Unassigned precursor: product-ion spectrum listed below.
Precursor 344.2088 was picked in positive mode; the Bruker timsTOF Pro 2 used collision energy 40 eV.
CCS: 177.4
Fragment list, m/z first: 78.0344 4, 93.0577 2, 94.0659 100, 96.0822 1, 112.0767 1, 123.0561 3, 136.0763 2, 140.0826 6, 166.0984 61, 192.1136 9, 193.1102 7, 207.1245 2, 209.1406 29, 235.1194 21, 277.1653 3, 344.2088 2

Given [M+H]+, one obtains M = 344.2088 - 1.0073 = 343.2015 Da.
Accurate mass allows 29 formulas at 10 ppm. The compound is C18H25N5O2 (+2.0 ppm, 9 rings plus double bonds).
Top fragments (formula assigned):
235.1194 C11H15N4O2+, loss of C7H11N
209.1406 C10H17N4O+, loss of C8H9NO
193.1102 C9H13N4O+, loss of C9H13NO
192.1136 C10H14N3O+, loss of C8H12N2O
166.0984 C8H12N3O+, loss of C10H14N2O
140.0826 C6H10N3O+, loss of C12H16N2O
94.0659 C6H8N+, loss of C12H18N4O2
Structure: COc1cc(C)nc(N2CCN(C(=O)CC(C)n3cccc3)CC2)n1 (C18H25N5O2).
